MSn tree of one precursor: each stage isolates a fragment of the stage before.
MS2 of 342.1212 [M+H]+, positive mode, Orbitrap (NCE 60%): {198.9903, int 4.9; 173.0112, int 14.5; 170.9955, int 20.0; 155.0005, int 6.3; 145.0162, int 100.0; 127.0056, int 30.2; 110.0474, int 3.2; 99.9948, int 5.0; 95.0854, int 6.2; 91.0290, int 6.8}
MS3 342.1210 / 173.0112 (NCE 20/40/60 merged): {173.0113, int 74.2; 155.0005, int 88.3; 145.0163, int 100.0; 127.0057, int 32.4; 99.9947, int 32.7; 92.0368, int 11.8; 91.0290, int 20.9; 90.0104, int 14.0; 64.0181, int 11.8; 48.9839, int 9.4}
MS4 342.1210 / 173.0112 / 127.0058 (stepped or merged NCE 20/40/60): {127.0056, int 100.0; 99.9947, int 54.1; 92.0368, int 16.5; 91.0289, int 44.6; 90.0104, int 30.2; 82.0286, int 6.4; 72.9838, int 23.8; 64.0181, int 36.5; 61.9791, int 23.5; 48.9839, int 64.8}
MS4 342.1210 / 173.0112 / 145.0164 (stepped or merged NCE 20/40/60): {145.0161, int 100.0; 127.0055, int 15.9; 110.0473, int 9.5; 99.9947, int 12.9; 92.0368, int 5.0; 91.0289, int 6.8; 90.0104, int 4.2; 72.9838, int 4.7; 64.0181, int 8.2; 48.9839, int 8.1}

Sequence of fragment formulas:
C15H21ClN3O4+, minus C9H15NO2 gives C6H6ClN2O2+, minus CH2O2 gives C5H4ClN2+
C15H21ClN3O4+, minus C9H15NO2 gives C6H6ClN2O2+, minus CO gives C5H6ClN2O+
Formula: C15H20ClN3O4
Smiles: COC(=O)c1ncc(NC(=O)NCC2CCCC(C)O2)cc1Cl
